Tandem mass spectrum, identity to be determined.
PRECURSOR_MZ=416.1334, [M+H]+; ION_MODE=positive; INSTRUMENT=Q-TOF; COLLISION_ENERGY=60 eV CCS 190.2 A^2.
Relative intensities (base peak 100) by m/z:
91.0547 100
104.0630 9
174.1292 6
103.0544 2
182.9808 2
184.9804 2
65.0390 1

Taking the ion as [M+H]+, the neutral mass is 416.1334 - 1.0073 = 415.1261 Da.
Elemental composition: C21H26BrN3O, +0.5 ppm, RDBE 10.
Fragment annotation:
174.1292 C12H16N+, loss of C9H11BrN2O
104.0630 C8H8+, loss of C13H19BrN3O
91.0547 C7H7+, loss of C14H20BrN3O; benzyl/tropylium
ID: CC(NC(=O)NC1CCN(Cc2ccccc2)CC1)c1ccccc1Br  FORMULA: C21H26BrN3O
